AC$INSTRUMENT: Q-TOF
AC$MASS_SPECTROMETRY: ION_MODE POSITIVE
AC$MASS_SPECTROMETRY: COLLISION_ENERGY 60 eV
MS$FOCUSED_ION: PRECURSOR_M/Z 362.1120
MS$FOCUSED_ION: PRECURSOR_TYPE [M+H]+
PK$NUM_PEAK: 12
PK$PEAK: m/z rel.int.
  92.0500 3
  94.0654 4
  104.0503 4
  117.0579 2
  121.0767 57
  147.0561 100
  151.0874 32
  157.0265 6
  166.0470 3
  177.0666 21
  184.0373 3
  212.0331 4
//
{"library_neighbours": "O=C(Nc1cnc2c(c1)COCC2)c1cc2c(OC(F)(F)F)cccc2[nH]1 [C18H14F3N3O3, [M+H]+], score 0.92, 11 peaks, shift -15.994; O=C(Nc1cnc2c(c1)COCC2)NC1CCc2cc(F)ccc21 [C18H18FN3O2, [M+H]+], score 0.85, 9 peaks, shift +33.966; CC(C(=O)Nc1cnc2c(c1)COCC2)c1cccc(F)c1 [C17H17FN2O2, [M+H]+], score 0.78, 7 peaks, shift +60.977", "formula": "C18H14F3N3O2", "fragments": "212.0331 C10H5F3NO+, 177.0666 C9H9N2O2+, 94.0654 C6H8N+", "smiles": "O=C(Nc1cnc2c(c1)COCC2)c1cc2ccc(C(F)(F)F)cc2[nH]1"}
